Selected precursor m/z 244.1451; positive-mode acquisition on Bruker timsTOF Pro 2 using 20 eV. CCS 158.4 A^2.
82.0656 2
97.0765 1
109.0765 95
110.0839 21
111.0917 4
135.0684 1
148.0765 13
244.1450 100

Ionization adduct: [M+H]+
Q: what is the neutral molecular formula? C14H17N3O
Annotate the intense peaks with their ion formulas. 148.0765 C9H10NO+, 111.0917 C6H11N2+, 110.0839 C6H10N2+, 109.0765 C6H9N2+
Structural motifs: aniline nitrogen, benzene ring, pyrazole
Connectivity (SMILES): Cc1nn(C)cc1CN1CCOc2ccccc21
What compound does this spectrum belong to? 4-[(1,3-dimethyl-1H-pyrazol-4-yl)methyl]-3,4-dihydro-2H-1,4-benzoxazine
